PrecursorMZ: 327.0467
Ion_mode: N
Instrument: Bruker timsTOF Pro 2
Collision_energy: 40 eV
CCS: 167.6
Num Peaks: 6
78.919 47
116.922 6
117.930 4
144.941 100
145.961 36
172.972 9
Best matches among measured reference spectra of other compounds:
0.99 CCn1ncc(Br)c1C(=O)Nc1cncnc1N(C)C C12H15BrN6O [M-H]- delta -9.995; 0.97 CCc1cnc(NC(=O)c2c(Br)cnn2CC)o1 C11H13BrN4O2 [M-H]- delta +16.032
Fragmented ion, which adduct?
[M-H]-
What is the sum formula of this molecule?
C12H17BrN4O2
Give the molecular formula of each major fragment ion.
172.972 C5H6BrN2-, 144.941 C3H2BrN2-, 78.919 Br-
RDBE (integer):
6
Compound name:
4-bromo-1-ethyl-N-(1-methyl-6-oxopiperidin-3-yl)-1H-pyrazole-5-carboxamide
Structural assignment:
CN1CC(NC(=O)c2c(Br)cnn2CC)CCC1=O
